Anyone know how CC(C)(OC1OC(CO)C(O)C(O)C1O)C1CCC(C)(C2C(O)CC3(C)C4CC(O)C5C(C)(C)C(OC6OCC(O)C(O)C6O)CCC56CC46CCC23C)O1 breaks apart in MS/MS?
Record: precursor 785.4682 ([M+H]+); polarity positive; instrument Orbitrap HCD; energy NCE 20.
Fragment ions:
143.1057 100
437.3410 42
419.3306 21
455.3517 20
125.0951 16
127.1107 8
141.1265 6
123.1158 6
305.1589 4
473.3618 3
297.2205 3
109.1004 3
